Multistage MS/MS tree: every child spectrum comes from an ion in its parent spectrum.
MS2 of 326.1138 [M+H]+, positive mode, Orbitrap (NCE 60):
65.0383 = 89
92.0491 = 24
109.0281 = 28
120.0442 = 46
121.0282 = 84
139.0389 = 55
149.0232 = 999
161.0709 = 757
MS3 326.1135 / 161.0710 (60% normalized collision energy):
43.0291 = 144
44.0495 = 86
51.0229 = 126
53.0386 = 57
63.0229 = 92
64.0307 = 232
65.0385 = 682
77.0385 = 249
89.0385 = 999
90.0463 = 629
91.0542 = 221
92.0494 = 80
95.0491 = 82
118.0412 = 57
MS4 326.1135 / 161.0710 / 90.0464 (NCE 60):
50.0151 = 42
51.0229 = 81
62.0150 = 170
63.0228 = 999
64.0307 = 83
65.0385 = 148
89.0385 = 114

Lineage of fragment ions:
C17H16N3O4+, minus C8H7NO3 gives C9H9N2O+, minus C2H3N2O gives C7H6+
{"formula": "C17H15N3O4", "smiles": "Cn1nc(CNC(=O)c2ccc3c(c2)OCO3)cc1-c1ccco1"}
